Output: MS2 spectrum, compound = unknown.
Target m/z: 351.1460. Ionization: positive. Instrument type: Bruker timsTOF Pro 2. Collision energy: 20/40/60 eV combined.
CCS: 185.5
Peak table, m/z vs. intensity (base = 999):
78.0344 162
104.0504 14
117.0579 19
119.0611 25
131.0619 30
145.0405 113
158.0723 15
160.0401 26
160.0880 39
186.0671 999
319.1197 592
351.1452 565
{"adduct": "[M+H]+", "neutral_losses": "CH4O (methanol) to 319.1197", "formula": "C19H18N4O3", "smiles": "COC(=O)c1cccc(NC(=O)c2cnn(-c3ccccn3)c2C)c1C"}
